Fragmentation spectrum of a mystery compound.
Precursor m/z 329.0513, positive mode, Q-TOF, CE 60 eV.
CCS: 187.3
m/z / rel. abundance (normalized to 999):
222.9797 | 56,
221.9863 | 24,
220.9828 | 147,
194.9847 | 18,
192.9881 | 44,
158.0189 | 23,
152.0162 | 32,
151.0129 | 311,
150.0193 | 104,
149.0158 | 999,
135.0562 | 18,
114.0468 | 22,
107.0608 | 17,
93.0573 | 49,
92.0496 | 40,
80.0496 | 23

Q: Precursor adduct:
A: [M+H]+
Q: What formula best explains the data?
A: C17H13ClN2OS
Q: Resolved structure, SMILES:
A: O=C(NCc1cccnc1)c1ccc(-c2ccc(Cl)cc2)s1
